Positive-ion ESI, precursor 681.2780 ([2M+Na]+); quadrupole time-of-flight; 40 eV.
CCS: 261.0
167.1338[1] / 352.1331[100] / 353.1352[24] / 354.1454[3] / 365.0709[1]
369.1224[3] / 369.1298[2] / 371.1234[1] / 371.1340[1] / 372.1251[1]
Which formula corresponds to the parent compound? C16H21F2NO4
Fragmentation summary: 352.1331 C16H21F2NNaO4+
